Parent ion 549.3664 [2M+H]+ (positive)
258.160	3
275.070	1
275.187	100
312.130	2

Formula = C15H22N4O
Smiles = Cn1nc(C2CC2)cc1CNC(=O)C1CC(N)C2CC12
Name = rac-(1R,2R,4S,5S)-4-amino-N-[(3-cyclopropyl-1-methyl-1H-pyrazol-5-yl)methyl]bicyclo[3.1.0]hexane-2-carboxamide
Instrument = Bruker timsTOF Pro 2
Collision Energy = 20 eV
Ccs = 236.0
